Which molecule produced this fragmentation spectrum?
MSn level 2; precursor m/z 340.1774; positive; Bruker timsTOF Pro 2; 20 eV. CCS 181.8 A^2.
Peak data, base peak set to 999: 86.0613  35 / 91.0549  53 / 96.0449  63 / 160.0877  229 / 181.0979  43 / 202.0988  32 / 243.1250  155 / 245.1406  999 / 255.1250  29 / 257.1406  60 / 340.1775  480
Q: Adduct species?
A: [M+H]+
Q: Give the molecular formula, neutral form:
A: C18H21N5O2
Q: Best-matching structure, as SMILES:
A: Cc1oncc1CN1CCOCC1c1ncn(Cc2ccccc2)n1
Q: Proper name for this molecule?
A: 3-(1-benzyl-1H-1,2,4-triazol-3-yl)-4-[(5-methyl-1,2-oxazol-4-yl)methyl]morpholine
